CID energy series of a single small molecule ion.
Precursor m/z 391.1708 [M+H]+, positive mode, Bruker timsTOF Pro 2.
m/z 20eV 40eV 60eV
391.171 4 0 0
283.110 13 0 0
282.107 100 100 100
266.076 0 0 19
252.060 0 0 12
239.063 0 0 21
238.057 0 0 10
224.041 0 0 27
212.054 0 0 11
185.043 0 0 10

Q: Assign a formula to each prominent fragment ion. 282.107 C16H16N3S+, 266.076 C15H12N3S+, 252.060 C14H10N3S+, 239.063 C14H11N2S+, 238.057 C14H10N2S+, 224.041 C13H8N2S+. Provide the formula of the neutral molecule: C21H22N6S. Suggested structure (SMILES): Cc1ccc(-c2csc3ncnc(NCCn4cnnc4C4CC4)c23)cc1C.
